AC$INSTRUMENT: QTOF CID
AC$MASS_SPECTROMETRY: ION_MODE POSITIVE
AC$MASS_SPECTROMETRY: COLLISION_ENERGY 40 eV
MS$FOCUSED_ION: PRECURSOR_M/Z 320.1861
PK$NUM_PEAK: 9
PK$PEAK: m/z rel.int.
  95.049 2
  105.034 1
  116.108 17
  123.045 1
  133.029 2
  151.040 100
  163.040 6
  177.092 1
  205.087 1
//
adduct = [M+H]+
formula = C18H25NO4
groups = amide; methoxy; benzene ring
smiles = C1(COc2cc(OC)ccc2C(=O)N2CCOCCC2C)CC1
